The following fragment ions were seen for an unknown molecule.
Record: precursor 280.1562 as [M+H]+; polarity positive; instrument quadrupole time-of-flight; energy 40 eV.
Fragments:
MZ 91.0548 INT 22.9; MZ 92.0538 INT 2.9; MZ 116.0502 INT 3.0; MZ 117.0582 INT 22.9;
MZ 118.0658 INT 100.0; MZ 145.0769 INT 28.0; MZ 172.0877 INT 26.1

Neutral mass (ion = [M+H]+): 280.1562 - 1.0073 = 279.1489 Da.
14 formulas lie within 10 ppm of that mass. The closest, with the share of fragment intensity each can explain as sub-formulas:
C16H17N5 +1.9 ppm, 99%
C13H18FN5O -2.2 ppm, 99%
C15H22ClN3 -4.7 ppm, 86%
C15H21NO4 +6.7 ppm, 72%
Candidate C16H17N5 preferred (+1.9 ppm, RDBE 11); candidates such as C13H18FN5O achieve the same coverage only with more heteroatom kinds.
Key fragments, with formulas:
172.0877 C10H10N3+, loss of C6H8N2
118.0658 C8H8N+, loss of C8H10N4
117.0582 C8H7N+, loss of C8H11N4
116.0502 C8H6N+, loss of C8H12N4
91.0548 C7H7+, loss of C9H11N5; benzyl/tropylium
Q: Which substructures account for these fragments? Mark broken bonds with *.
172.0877 *Cc1ccc(-n2cncn2)c(C)c1
118.0658 *NCc1ccc(*)c(C)c1
117.0582 *NCc1ccc(*)c(C)c1
116.0502 *NCc1ccc(*)c(C)c1
Record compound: 6-methyl-N-{[3-methyl-4-(1H-1,2,4-triazol-1-yl)phenyl]methyl}pyridin-2-amine [C16H17N5] Cc1cccc(NCc2ccc(-n3cncn3)c(C)c2)n1
